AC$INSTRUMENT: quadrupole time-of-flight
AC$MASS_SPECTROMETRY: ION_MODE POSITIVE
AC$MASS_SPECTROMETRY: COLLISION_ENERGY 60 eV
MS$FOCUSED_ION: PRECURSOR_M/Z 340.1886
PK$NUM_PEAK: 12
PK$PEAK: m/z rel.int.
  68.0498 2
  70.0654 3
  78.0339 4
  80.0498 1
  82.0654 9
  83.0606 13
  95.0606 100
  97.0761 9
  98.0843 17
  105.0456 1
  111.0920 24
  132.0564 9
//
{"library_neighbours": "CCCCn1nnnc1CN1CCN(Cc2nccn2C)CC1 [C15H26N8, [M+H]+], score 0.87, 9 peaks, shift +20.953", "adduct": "[M+H]+", "candidate_formulas": "C17H21N7O (+1.7 ppm), C16H31ClFNOS (+4.2 ppm), C18H26FNO4 (-9.6 ppm); 34 CHNOPSFCl formulas within 10 ppm", "formula": "C17H21N7O", "groups": "tertiary amine; pyridine; piperazine; imidazole", "smiles": "Cn1ccnc1CN1CCN(Cc2nc(-c3cccnc3)no2)CC1", "name": "1-[(1-methyl-1H-imidazol-2-yl)methyl]-4-{[3-(pyridin-3-yl)-1,2,4-oxadiazol-5-yl]methyl}piperazine"}
